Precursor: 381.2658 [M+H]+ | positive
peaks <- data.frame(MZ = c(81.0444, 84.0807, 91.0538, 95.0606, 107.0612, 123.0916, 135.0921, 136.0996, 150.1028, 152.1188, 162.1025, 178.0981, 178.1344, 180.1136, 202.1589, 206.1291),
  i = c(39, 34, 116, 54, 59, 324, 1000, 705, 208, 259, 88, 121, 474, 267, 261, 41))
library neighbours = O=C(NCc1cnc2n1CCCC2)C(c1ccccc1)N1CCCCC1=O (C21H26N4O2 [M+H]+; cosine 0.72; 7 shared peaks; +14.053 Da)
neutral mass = 380.2576
candidate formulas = C23H32N4O (+2.4 ppm), C17H34F2N4O3 (-3.6 ppm), C19H38ClFN2O2 (-5.4 ppm), C18H32F4N4 (+5.8 ppm); 28 CHNOPSFCl formulas within 10 ppm
formula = C23H32N4O
smiles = CC(C(=O)NCc1cnc2n1CCCC2)N1CCC(Cc2ccccc2)CC1
name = 2-(4-benzylpiperidin-1-yl)-N-({5H,6H,7H,8H-imidazo[1,2-a]pyridin-3-yl}methyl)propanamide
instrument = Bruker timsTOF Pro 2
collision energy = 60 eV
ccs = 196.2
